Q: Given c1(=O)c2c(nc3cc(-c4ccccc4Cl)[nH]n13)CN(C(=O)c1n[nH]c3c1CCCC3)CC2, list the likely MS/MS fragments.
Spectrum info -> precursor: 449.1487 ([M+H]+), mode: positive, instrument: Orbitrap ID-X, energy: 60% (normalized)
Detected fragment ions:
80.0493	2
149.0709	34
167.0816	100
194.0482	2
244.0638	4
272.0590	13
273.0907	5
301.0855	22
